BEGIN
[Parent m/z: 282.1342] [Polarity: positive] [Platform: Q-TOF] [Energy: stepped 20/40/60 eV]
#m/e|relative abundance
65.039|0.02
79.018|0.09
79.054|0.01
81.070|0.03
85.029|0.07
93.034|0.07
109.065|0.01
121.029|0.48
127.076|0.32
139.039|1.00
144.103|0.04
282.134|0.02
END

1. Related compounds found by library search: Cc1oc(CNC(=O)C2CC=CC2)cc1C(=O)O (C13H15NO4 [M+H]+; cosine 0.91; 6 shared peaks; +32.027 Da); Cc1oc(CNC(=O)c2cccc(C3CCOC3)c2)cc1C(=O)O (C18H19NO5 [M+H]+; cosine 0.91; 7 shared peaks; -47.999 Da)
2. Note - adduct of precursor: [M+H]+
3. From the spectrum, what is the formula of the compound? C14H19NO5
4. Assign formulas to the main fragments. 139.039 C7H7O3+, 127.076 C7H11O2+, 121.029 C7H5O2+, 93.034 C6H5O+, 79.018 C5H3O+
5. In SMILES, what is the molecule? Cc1oc(CNC(=O)CCC2CCCO2)cc1C(=O)O
